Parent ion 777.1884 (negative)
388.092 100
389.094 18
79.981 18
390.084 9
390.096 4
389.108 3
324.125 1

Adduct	[2M-H]-
Formula	C17H19N5O2S2
Fragments	79.981 H2NO2S-
Smiles	Cc1c(C)sc2nc(-c3cccnc3)nc(N3CCC(S(N)(=O)=O)C3)c12
Name	1-[5,6-dimethyl-2-(pyridin-3-yl)thieno[2,3-d]pyrimidin-4-yl]pyrrolidine-3-sulfonamide
Instrument	Bruker timsTOF Pro 2
Collision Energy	40 eV
Ccs	258.9
